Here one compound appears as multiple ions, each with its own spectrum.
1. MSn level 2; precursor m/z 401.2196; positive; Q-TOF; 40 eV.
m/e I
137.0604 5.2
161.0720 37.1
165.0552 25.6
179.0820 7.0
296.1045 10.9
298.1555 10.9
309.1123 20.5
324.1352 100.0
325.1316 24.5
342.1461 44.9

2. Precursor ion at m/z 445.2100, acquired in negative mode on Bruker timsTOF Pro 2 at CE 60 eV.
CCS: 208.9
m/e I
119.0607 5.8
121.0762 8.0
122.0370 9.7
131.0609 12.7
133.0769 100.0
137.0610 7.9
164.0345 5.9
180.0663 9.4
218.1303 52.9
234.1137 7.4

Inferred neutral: 400.2123 from 401.2196 as [M+H]+, 400.2118 from 445.2100 as [M+HCOO]-
formula	C21H28N4O4
fragments	from the [M+HCOO]- precursor, 218.1303 C12H16N3O-, 180.0663 C9H10NO3-, 133.0769 C8H9N2-, 131.0609 C8H7N2-, 122.0370 C5H4N3O-
smiles	c1c(OC)cc(OC)cc1C(=O)NCC1CCn2ncc(C(=O)NC(C)C)c2C1
name	5-{[(3,5-dimethoxyphenyl)formamido]methyl}-N-(propan-2-yl)-4H,5H,6H,7H-pyrazolo[1,5-a]pyridine-3-carboxamide
